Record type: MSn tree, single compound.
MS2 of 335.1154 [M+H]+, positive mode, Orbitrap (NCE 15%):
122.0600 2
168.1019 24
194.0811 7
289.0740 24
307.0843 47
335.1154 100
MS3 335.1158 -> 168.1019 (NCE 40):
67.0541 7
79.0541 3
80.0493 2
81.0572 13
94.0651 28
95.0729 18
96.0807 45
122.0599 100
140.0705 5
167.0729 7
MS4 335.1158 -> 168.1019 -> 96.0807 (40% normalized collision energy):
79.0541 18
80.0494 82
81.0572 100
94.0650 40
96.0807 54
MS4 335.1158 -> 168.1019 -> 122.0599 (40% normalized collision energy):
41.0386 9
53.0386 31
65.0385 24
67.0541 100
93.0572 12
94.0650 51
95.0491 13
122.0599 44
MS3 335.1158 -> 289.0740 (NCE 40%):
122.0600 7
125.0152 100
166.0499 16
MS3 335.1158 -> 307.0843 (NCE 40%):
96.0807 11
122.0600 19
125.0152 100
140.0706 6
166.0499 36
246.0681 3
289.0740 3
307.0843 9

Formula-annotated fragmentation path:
C17H20ClN2O3+ -(C8H6ClNO)-> C9H14NO2+ -(C3H4O2)-> C6H10N+
C17H20ClN2O3+ -(C8H6ClNO)-> C9H14NO2+ -(C2H6O)-> C7H8NO+
C17H20ClN2O3+ -(C2H6O)-> C15H14ClN2O2+
C17H20ClN2O3+ -(C2H4)-> C15H16ClN2O3+
Q: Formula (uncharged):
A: C17H19ClN2O3
Q: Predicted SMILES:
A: CCOC(=O)c1[nH]c(C)c(C(=O)NCc2cccc(Cl)c2)c1C
